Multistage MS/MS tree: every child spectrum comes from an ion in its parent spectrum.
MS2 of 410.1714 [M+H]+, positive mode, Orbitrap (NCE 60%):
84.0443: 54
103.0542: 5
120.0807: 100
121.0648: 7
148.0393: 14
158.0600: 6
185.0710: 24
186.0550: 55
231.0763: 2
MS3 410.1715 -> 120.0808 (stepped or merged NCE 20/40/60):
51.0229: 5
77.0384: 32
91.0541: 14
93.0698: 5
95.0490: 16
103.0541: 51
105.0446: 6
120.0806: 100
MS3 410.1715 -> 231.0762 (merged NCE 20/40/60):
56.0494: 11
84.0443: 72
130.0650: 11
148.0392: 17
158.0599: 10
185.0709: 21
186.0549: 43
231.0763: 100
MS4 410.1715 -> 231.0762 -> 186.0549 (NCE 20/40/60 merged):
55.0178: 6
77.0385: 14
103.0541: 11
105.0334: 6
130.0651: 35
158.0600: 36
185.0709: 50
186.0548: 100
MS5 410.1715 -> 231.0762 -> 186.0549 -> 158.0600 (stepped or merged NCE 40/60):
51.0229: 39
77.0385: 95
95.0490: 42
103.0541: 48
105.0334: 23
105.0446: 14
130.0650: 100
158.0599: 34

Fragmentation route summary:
C22H24N3O5+ -(C14H14N2O5)-> C8H10N+
C22H24N3O5+ -(C10H13NO2)-> C12H11N2O3+ -(CH3NO)-> C11H8NO2+ -(CO)-> C10H8NO+
1. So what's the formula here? C22H23N3O5
2. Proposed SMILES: COC(=O)C(Cc1ccccc1)NC(=O)CCC1NC(=O)c2ccccc2NC1=O
